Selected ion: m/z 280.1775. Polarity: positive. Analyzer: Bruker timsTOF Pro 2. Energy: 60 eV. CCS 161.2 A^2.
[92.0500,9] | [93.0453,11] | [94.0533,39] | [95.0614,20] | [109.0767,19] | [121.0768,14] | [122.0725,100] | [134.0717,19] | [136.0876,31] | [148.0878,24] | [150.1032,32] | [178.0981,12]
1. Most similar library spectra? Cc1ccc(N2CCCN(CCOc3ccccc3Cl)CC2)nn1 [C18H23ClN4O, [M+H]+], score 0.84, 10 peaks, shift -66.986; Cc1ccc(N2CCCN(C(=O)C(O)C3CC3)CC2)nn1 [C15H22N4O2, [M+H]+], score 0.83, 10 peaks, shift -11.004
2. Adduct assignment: [M+H]+
3. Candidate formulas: C13H21N5O2 (+2.5 ppm), C12H26ClN3O2 (-4.1 ppm), C13H29NOS2 (+4.2 ppm); 8 CHNOPSFCl formulas within 10 ppm
4. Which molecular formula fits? C13H21N5O2
5. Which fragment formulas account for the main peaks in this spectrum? 150.1032 C8H12N3+, 148.0878 C8H10N3+, 136.0876 C7H10N3+, 134.0717 C7H8N3+, 122.0725 C6H8N3+, 109.0767 C6H9N2+, 95.0614 C5H7N2+, 94.0533 C5H6N2+
6. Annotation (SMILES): Cc1cc(N2CCOC(CN(C)CC(N)=O)C2)ncn1
